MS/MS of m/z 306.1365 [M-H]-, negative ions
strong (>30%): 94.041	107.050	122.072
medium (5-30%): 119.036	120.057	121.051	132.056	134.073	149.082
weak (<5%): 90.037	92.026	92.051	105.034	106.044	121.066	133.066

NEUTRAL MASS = 307.1433
FORMULA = C17H17N5O
SMILES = O=C(c1ccc2ccccc2n1)N1CCC(c2nnc[nH]2)CC1
INSTRUMENT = Bruker timsTOF Pro 2
COLLISION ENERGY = 60 eV
CCS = 182.6
